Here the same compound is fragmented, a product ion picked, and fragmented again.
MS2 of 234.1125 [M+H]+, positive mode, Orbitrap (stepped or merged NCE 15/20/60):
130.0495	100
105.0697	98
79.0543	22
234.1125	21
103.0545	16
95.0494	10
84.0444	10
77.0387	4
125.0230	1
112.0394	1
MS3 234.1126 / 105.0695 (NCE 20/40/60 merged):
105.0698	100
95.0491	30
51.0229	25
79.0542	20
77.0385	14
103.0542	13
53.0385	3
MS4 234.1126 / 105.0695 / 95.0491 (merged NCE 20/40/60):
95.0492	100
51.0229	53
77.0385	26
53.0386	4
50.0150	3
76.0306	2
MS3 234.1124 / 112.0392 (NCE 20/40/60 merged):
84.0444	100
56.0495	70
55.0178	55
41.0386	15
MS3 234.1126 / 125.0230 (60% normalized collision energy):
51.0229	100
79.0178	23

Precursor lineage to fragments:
C13H16NO3+, minus C5H7NO3 gives C8H9+
C13H16NO3+, minus C8H10O gives C5H6NO2+
C13H16NO3+, minus C7H11N gives C6H5O3+
What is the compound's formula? C13H15NO3. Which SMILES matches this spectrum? CC(c1ccccc1)N1CC(C(=O)O)CC1=O.
